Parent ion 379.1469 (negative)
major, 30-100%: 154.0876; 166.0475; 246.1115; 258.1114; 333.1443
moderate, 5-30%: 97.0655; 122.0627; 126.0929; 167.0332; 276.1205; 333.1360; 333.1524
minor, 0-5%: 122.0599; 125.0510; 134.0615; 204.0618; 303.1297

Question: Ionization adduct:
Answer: [M+HCOO]-
Question: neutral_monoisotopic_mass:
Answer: 334.1504
Question: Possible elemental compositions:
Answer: C15H21F3N2O3 (-5.2 ppm), C15H24ClFN2O3 (+8.2 ppm), C12H23ClN6O3 (-9.9 ppm); 50 CHNOPSFCl formulas within 10 ppm
Question: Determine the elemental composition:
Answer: C15H21F3N2O3
Question: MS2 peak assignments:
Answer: 333.1443 C15H20F3N2O3-; 258.1114 C13H15F3NO-; 246.1115 C12H15F3NO-
Question: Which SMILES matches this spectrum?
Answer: C12(C(=O)NC)CCOCC1CN(C(=O)C1(C(F)(F)F)CCC1)C2
Question: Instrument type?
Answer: Bruker timsTOF Pro 2
Question: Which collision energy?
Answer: 40 eV
Question: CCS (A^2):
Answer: 180.6
